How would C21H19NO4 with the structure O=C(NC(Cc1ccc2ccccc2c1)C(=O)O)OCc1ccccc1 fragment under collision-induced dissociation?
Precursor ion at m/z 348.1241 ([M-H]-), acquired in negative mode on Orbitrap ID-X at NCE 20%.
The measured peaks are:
<peaks>
m/z 41.998; rel 7; assignment CNO-
m/z 141.071; rel 6; assignment C11H9-
m/z 197.061; rel 48; assignment C13H9O2-
m/z 240.067; rel 100; assignment C14H10NO3-
</peaks>
